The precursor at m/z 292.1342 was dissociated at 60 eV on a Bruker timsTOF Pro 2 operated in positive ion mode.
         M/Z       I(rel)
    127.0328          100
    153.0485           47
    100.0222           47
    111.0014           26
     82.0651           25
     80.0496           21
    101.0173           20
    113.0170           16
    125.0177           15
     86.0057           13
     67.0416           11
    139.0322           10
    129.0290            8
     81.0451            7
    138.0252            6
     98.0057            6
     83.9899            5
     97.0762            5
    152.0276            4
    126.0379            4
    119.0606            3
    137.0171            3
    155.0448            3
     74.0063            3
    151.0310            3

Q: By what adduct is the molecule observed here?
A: [M+H]+
Q: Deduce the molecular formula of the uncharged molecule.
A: C12H17N7S
Q: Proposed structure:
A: c1csc(N2CCN(Cc3nnnn3C3CC3)CC2)n1
